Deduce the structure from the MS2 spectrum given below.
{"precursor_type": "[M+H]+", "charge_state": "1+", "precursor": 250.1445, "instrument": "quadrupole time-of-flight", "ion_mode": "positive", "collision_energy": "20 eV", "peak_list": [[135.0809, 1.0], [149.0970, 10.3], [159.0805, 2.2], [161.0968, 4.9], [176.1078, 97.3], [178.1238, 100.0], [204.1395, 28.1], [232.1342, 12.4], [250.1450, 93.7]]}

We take [M+H]+, so the intact neutral weighs 250.1445 - 1.0073 = 249.1372 Da.
Note: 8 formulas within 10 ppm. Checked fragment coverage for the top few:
C14H19NO3 +2.9 ppm, 99%
C9H20ClN5O +6.4 ppm, 88%
C8H20N5O2P +7.1 ppm, 84%
C7H16FN7O2 +9.1 ppm, 84%
The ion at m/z 204.1395 discriminates the candidates: C14H19NO3 gives C13H18NO+, while C9H20ClN5O offers no subformula.
Top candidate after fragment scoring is C14H19NO3 at +2.9 ppm with RDBE 6.
Given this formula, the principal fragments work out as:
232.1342 C14H18NO2+, loss of water (H2O)
204.1395 C13H18NO+, loss of CH2O2
178.1238 C11H16NO+, loss of C3H4O2
176.1078 C11H14NO+, loss of C3H6O2
149.0970 C10H13O+, loss of C4H7NO2
Assign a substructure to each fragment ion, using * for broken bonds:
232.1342 *C(C)C(=O)N1CCc2cccc(OC)c2CC1
204.1395 *c1cccc2c1CCN(C(=O)C(*)C)CC2
178.1238 *N1CCc2cccc(OC)c2CC1
176.1078 *N1CCc2cccc(OC)c2CC1
Identified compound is 2-hydroxy-1-(6-methoxy-2,3,4,5-tetrahydro-1H-3-benzazepin-3-yl)propan-1-one; C14H19NO3; C1CN(C(=O)C(C)O)CCc2cccc(OC)c21
